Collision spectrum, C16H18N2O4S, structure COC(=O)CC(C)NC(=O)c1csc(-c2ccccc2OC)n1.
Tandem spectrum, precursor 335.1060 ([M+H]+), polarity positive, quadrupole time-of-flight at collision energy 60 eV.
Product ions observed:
77.039=193 [C6H5+] | 91.055=921 [C7H7+] | 103.055=107 | 104.050=482 | 105.034=101 [C7H5O+] | 116.050=371 | 118.042=172 | 118.065=154 | 119.050=446 | 132.045=224 | 133.053=586 | 137.006=437 | 146.061=594 | 147.014=98 [C8H5NS+] | 163.022=205 | 175.010=999 [C9H5NOS+] | 190.032=771 [C10H8NOS+] | 202.020=184 [C10H6N2OS+] | 203.004=524 [C10H5NO2S+] | 218.028=660 [C11H8NO2S+]
